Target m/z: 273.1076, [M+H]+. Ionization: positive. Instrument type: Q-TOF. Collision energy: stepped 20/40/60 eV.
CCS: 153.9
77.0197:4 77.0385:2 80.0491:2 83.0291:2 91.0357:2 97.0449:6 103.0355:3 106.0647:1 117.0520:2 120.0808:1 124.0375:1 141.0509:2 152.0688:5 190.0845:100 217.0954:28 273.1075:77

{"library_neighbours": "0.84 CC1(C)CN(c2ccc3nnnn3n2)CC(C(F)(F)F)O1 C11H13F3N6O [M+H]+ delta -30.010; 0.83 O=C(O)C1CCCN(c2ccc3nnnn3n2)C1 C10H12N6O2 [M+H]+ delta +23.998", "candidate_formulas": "C10H11F3N6 (+2.2 ppm), C7H13ClN10 (-3.7 ppm), C8H17FN2O7 (-6.1 ppm), C12H12N6O2 (-6.8 ppm); 29 CHNOPSFCl formulas within 10 ppm", "formula": "C10H11F3N6", "precursor_ion": "C10H12F3N6+", "fragments": "152.0688 C6H9F3N+, 103.0355 C5H5F2+, 97.0449 C6H6F+, 77.0197 C3H3F2+", "smiles": "n1nc2ccc(N3CCCC(C(F)(F)F)C3)nn2n1"}
